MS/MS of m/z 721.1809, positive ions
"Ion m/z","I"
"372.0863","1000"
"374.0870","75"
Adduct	[2M+Na]+
Formula	C15H18F3NO3S
Instrument	Bruker timsTOF Pro 2
Collision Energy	40 eV
Ccs	247.8
